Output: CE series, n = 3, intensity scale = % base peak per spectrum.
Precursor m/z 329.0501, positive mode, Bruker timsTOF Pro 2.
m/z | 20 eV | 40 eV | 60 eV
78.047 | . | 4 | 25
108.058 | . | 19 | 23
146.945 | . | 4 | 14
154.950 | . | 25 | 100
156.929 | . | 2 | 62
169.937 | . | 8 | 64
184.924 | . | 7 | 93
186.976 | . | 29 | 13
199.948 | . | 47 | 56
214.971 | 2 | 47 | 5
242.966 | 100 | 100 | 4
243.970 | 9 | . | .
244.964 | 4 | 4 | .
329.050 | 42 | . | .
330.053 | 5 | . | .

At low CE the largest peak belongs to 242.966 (C9H8BrO3+); by high CE, 154.950 (C6H4Br+) is largest.
1. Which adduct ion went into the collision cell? [M+H]+
2. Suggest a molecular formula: C13H17BrN2O3
3. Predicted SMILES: COc1cc(C(=O)N2CCC(N)C2)cc(OC)c1Br
